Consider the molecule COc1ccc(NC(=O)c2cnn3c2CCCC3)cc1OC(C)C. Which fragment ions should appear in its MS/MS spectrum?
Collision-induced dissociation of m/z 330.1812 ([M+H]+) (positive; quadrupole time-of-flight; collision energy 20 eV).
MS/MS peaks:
strong (>30%): 288.1345 330.1815
medium (5-30%): 149.0718 123.0925
